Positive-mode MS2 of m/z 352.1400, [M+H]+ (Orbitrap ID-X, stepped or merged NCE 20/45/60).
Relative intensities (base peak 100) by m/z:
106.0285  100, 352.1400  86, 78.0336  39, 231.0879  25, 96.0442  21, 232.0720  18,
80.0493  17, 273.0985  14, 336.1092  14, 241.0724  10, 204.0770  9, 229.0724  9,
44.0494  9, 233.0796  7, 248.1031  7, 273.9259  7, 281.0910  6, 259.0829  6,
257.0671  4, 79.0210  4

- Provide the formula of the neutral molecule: C18H17N5O3
- Which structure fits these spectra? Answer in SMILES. COc1ccc2c3n(c(=NC(=O)c4cccnc4)nc2c1OC)CCN3
- Title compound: PIK-90
